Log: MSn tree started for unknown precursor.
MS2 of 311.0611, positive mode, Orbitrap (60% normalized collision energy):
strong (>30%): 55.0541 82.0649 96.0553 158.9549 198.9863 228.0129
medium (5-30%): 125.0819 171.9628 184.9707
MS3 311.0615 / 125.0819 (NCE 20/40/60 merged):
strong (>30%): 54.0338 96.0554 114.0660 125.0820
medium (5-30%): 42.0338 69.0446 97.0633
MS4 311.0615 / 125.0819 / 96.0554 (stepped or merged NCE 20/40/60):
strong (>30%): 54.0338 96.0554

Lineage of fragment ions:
C11H16BrN6+, minus C6H7BrN2 gives C5H9N4+, minus CH3N gives C4H6N3+
Which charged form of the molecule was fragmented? [M+H]+
Determine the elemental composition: C11H15BrN6
Predicted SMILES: Cn1ncnc1CN1CC(Cn2cc(Br)cn2)C1
